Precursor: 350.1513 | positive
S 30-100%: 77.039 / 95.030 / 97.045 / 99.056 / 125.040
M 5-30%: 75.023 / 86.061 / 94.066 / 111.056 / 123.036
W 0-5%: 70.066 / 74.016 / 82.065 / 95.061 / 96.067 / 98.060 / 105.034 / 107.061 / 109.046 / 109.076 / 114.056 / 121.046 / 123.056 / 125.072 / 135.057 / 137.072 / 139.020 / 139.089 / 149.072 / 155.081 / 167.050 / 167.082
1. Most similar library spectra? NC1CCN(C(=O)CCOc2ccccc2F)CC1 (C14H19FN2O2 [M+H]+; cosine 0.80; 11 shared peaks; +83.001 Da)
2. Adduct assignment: [M+H]+
3. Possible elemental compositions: C17H20FN3O4 (+0.7 ppm), C12H23F4N3O2S (-2.0 ppm), C11H26Cl2FN5O2 (-2.1 ppm), C12H21ClFN7O2 (+3.1 ppm), C14H27ClF3NOS (-3.9 ppm); 61 CHNOPSFCl formulas within 10 ppm
4. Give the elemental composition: C17H20FN3O4
5. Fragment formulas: 125.040 C7H6FO+; 97.045 C6H6F+; 95.030 C6H4F+
6. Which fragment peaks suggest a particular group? 109.046 = fluorobenzyl
7. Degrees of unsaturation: 9
8. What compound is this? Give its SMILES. Cn1cc(OC2COCC2NC(=O)CCOc2ccccc2F)cn1
9. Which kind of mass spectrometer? Bruker timsTOF Pro 2
10. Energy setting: 60 eV
11. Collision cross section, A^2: 173.7
